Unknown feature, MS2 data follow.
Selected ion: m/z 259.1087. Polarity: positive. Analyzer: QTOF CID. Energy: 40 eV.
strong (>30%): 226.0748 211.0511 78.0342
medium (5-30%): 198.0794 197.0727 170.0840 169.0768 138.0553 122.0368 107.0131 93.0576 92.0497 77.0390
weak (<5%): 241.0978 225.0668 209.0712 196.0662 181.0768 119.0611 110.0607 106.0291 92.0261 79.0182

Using [M+H]+, the arithmetic 259.1087 - 1.0073 gives 258.1014 Da for M.
How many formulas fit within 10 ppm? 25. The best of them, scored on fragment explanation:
C7H14N8OS +1.1 ppm, 78%
C14H14N2O3 +3.8 ppm, 85%
C8H15N6O2P +7.8 ppm, 86%
C7H11FN8O2 +9.8 ppm, 83%
Equal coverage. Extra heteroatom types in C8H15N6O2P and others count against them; C14H14N2O3 stands (+3.8 ppm, RDBE 9).
Observed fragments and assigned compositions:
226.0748 C13H10N2O2+, loss of CH5O
211.0511 C12H7N2O2+, loss of C2H8O
138.0553 C7H8NO2+, loss of C7H7NO
93.0576 C6H7N+, loss of C8H8NO3
78.0342 C5H4N+, loss of C9H11NO3
Which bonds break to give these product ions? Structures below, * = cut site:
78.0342 *c1ccccn1
Identified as C(=O)(Nc1cc(OC)ccc1OC)c1ccccn1 (molecular formula C14H14N2O3).
